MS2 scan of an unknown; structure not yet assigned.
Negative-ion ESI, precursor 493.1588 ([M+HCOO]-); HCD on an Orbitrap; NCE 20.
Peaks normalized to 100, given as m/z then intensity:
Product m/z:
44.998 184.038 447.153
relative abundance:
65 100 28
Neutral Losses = CH2O2 (formic acid from the adduct) to 447.153
Formula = C23H23F3N2O4
Smiles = COc1cc(C=CC(=O)NCCn2c(C(F)(F)F)cc3ccccc32)cc(OC)c1OC
Name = TG6-10-1
